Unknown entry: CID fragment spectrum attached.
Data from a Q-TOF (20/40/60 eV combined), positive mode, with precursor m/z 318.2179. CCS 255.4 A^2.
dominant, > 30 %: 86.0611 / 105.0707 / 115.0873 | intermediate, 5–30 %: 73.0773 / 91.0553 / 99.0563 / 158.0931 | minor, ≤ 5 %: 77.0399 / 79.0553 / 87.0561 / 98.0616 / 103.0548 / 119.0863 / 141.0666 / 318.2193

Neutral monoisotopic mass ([M+H]+): 318.2179 - 1.0073 = 317.2106 Da
12 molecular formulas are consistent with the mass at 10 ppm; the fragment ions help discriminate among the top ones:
C18H27N3O2 +0.9 ppm, 64%
C15H28FN3O3 -2.7 ppm, 47%
C11H24FN9O +5.8 ppm, 58%
C14H23N9 +9.4 ppm, 18%
C15H31N3O2S -9.7 ppm, 46%
For C18H27N3O2, m/z 158.0931 corresponds to C6H12N3O2+; C11H24FN9O offers no such fragment.
Note: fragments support C18H27N3O2 best. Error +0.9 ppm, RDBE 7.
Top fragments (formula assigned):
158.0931 C6H12N3O2+, loss of C12H16
115.0873 C5H11N2O+, loss of C13H17NO
105.0707 C8H9+, loss of C10H19N3O2
99.0563 C4H7N2O+, loss of C14H21NO
86.0611 C4H8NO+, loss of C14H20N2O
Which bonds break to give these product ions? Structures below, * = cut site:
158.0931 *NC(=O)N1CCNC(=O)CC1
115.0873 *N1CCNC(=O)CC1
Our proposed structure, CC(C)(c1ccccc1)C(CC)NC(=O)N1CCNC(=O)CC1, matches the formula C18H27N3O2.
